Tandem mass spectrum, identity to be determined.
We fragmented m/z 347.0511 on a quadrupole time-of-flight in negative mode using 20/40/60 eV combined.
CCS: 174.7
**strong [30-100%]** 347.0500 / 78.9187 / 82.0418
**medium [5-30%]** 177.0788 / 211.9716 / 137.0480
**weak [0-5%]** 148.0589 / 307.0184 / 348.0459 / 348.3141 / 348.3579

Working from [M-H]-: M = 347.0511 + 1.0073 = 348.0584 Da.
Allowing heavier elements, C15H17BrN4O fits at -0.6 ppm (RDBE 9).
Interpreting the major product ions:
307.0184 C12H12BrN4O-, loss of C3H4
211.9716 C8H7BrNO-, loss of C7H9N3
177.0788 C8H9N4O-, loss of C7H7Br
137.0480 C5H5N4O-, loss of C10H11Br
82.0418 C3H4N3-, loss of C12H12BrNO
78.9187 Br-, loss of C15H16N4O; bromide
It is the C15H17BrN4O compound drawn as Cc1c(Br)cccc1C(=O)NCCc1nncn1C1CC1.
